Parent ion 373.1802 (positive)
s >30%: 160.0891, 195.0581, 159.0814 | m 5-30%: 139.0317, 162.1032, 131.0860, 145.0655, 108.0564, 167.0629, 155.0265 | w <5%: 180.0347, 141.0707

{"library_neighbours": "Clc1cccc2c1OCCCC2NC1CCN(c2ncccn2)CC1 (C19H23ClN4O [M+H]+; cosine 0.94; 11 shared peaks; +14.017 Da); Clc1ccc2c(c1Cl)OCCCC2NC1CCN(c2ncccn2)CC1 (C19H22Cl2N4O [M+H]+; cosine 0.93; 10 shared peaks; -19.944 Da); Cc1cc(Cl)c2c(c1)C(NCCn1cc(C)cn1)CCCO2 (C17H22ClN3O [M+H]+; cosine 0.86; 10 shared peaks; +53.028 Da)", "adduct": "[M+H]+", "candidate_formulas": "C12H27Cl2FN8 (+2.5 ppm), C20H25ClN4O (+3.3 ppm), C15H30FO7P (+4.3 ppm), C10H25FN8O4S (+6.9 ppm), C23H23F3O (+7.6 ppm); 78 CHNOPSFCl formulas within 10 ppm", "formula": "C20H25ClN4O", "precursor_ion": "C20H26ClN4O+", "fragments": "195.0581 C11H12ClO+, 167.0629 C10H12Cl+, 162.1032 C9H12N3+, 159.0814 C11H11O+, 145.0655 C10H9O+, 139.0317 C8H8Cl+, 131.0860 C10H11+, 108.0564 C5H6N3+", "name": "N-(9-chloro-7-methyl-2,3,4,5-tetrahydro-1-benzoxepin-5-yl)-1-(pyrimidin-2-yl)piperidin-4-amine", "smiles": "Cc1cc(Cl)c2c(c1)C(NC1CCN(c3ncccn3)CC1)CCCO2", "instrument": "Bruker timsTOF Pro 2", "collision_energy": "40 eV", "ccs": "188.5"}
